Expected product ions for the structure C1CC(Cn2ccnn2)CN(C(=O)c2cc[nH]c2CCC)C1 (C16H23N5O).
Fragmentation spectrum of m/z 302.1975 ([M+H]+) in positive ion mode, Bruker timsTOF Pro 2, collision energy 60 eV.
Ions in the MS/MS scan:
strong (>30%): 79.0418 [C5H5N+] 80.0493 [C5H6N+] 93.0575 [C6H7N+] 107.0369 108.0810 [C7H10N+] 136.0763 [C8H10NO+]
medium (5-30%): 91.0543 [C7H7+] 103.0546 106.0658 [C7H8N+] 107.0728 [C7H9N+] 118.0648 [C8H8N+]
weak (<5%): 67.0419 [C4H5N+] 68.0505 [C4H6N+] 77.0384 [C6H5+] 81.0699 [C6H9+] 92.0498 [C6H6N+] 94.0285 [C5H4NO+] 98.0973 [C6H12N+] 117.0568 [C8H7N+]
